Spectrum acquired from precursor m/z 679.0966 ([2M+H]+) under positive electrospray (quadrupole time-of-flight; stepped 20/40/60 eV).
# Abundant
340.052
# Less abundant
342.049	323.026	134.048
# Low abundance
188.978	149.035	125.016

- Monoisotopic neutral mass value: 339.0444
- Best-fit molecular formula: C14H14ClN3O3S
- What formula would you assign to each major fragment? 340.052 C14H15ClN3O3S+
- What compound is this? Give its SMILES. c1ccc(NC(N)=O)cc1NS(=O)(=O)c1ccc(C)c(Cl)c1
- Which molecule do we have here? [3-(3-chloro-4-methylbenzenesulfonamido)phenyl]urea
